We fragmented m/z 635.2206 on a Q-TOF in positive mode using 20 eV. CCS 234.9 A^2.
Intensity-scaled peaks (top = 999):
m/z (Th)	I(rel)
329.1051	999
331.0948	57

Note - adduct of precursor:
[2M+Na]+
Elemental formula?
C14H18N4O2S
Candidate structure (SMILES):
Cc1nc(C)c(CC(=O)Nc2nc(C(C)C)cs2)c(=O)[nH]1
